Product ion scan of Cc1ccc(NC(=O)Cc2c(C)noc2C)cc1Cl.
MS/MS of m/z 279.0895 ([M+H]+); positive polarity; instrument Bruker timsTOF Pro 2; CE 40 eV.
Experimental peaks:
Strong, above 30% of base peak: 140.0269 [C7H7ClN+] | Medium, 5-30%: 70.0656 [C4H8N+] 77.0386 [C6H5+] 104.0501 [C7H6N+] 110.0600 [C6H8NO+] 112.0764 [C6H10NO+] 113.0158 [C6H6Cl+] 125.0158 [C7H6Cl+] 168.0218 [C8H7ClNO+] | Weak, below 5%: 69.0337
CCS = 169.2
